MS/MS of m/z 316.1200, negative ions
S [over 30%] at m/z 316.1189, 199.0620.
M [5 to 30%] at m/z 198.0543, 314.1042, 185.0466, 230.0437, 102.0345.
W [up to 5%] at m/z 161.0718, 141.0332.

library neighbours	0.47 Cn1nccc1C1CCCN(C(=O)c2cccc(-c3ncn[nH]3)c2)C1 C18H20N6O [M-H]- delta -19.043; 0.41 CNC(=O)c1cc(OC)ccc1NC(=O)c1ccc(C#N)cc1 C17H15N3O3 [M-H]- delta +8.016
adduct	[M-H]-
formula	C18H15N5O
fragments	199.0620 C10H7N4O-, 198.0543 C10H6N4O-, 185.0466 C9H5N4O-
smiles	O=C1NNc2nc(CN3Cc4ccccc4C3)nc3cccc1c23
instrument	Orbitrap ID-X
collision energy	merged NCE 20/45/60
